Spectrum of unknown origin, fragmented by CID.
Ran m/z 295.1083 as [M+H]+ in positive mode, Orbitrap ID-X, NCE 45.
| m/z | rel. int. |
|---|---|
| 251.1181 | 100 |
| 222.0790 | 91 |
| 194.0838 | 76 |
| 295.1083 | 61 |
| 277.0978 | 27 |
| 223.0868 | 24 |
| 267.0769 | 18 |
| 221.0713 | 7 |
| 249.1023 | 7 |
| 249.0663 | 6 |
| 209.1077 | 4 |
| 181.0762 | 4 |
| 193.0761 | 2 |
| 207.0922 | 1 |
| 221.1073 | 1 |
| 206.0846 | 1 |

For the [M+H]+ case the neutral comes to 295.1083 - 1.0073 = 294.1010 Da.
A 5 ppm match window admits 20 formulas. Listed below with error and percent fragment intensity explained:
C10H19F4O3P +0.8 ppm, 77%
C8H16FN6O3P +1.6 ppm, 80%
C17H14N2O3 +2.0 ppm, 100%
Of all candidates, C17H14N2O3 explains the product ions best (+2.0 ppm, RDBE 12).
Fragment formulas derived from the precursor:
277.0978 C17H13N2O2+, loss of water (H2O)
267.0769 C15H11N2O3+, loss of ethylene (C2H4)
251.1181 C16H15N2O+, loss of carbon dioxide (CO2)
223.0868 C14H11N2O+, loss of C3H4O2
222.0790 C14H10N2O+, loss of C3H5O2
221.0713 C14H9N2O+, loss of C3H6O2
194.0838 C13H10N2+, loss of C4H5O3
The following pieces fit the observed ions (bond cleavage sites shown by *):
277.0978 *C(=O)c1cn(CC)c2cc(-c3ccncc3)ccc2c1=O
267.0769 *n1cc(C(=O)O)c(=O)c2ccc(-c3ccncc3)cc21
251.1181 *c1cn(CC)c2cc(-c3ccncc3)ccc2c1=O
223.0868 *c1cn(*)c2cc(-c3ccncc3)ccc2c1=O
Assign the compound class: Organoheterocyclic compounds > Quinolines and derivatives > Quinoline carboxylic acids
Compound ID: Rosoxacin; molecular formula C17H14N2O3; SMILES CCn1cc(C(=O)O)c(=O)c2ccc(-c3ccncc3)cc21
